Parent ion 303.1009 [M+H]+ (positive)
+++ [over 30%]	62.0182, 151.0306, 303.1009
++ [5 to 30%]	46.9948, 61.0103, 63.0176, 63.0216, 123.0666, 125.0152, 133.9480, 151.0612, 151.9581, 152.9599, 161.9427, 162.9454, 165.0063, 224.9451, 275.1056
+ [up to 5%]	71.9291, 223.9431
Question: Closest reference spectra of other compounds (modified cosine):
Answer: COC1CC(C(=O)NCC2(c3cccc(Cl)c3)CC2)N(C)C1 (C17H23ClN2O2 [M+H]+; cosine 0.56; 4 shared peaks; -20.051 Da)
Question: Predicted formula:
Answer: C15H15ClN4O
Question: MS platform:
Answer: Orbitrap ID-X
Question: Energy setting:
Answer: NCE 30%
